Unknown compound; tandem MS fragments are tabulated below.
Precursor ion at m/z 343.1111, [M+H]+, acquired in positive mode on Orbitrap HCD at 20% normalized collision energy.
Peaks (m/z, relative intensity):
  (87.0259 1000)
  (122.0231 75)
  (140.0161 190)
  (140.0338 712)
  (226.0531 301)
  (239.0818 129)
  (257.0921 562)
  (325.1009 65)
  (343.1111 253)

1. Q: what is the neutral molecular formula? C18H18N2O3S
2. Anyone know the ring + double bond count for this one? 11
3. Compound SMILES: CC(=O)c1cccc(NC(=O)c2cccnc2OC2CCSC2)c1
